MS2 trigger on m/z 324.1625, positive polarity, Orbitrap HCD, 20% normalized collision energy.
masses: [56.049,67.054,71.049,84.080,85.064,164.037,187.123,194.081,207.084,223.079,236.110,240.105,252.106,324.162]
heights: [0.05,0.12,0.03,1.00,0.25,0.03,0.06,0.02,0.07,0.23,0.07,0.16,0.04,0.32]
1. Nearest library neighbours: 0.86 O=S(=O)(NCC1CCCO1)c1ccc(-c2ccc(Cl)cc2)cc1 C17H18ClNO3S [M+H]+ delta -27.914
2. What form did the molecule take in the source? [M+H]+
3. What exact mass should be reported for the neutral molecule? 323.1555
4. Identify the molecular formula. C17H25NO3S
5. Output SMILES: c1cc(S(=O)(=O)NCC2CCCO2)ccc1C1CCCCC1
